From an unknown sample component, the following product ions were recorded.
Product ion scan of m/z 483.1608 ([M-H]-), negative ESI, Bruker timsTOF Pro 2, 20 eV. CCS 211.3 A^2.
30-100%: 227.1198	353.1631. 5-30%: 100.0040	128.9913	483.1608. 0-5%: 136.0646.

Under [M-H]-, neutral M equals 483.1608 + 1.0073 = 484.1681 Da.
formula_candidates=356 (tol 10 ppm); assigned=C25H26ClFN4O3; error=+0.7 ppm; rdbe=14
Fragment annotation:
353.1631 C19H21N4O3-, loss of C6H4ClF
128.9913 C6H3ClF-, loss of C19H22N4O3
Substructure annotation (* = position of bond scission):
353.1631 *C(=O)NCC(=O)N1CCOCC1c1c(C)nn(Cc2ccccc2)c1C
128.9913 *c1c(F)cccc1Cl
Conclusion: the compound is Cc1nn(Cc2ccccc2)c(C)c1C1COCCN1C(=O)CNC(=O)c1c(F)cccc1Cl, formula C25H26ClFN4O3.
